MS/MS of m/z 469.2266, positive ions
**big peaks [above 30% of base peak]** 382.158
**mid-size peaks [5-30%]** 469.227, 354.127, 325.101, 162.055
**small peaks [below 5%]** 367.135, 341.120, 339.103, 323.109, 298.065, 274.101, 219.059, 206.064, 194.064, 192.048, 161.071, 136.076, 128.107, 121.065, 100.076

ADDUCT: [M+H]+
NEUTRAL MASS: 468.2195
FORMULA: C25H32N4O3S
RDBE: 12
SMILES: COc1ccc(-n2c(NCCCN3CCOCC3)nc3sc4c(c3c2=O)CCCCC4)cc1
INSTRUMENT: Orbitrap ID-X
COLLISION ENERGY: stepped or merged NCE 20/30/60
